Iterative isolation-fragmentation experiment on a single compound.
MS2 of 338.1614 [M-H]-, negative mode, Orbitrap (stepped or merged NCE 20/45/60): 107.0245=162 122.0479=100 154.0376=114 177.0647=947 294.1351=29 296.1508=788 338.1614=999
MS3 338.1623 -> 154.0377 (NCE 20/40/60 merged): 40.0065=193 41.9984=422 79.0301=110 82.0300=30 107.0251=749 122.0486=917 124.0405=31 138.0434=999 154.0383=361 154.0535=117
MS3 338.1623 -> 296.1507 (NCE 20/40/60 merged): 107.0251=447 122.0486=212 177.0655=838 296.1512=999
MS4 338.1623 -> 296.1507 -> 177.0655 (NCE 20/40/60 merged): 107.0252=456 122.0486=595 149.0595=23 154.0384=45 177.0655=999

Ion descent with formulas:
C18H20N5O2- -(C2H2O)-> C16H18N5O- -(C9H11)-> C7H7N5O-
{"formula": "C18H21N5O2", "smiles": "CCc1ccc(CN(C(C)=O)c2nc3nc(C)c(C)c(=O)n3[nH]2)cc1", "name": "N-{5,6-DIMETHYL-7-OXO-4H,7H-[1,2,4]TRIAZOLO[1,5-A]PYRIMIDIN-2-YL}-N-[(4-ETHYLPHENYL)METHYL]ACETAMIDE"}
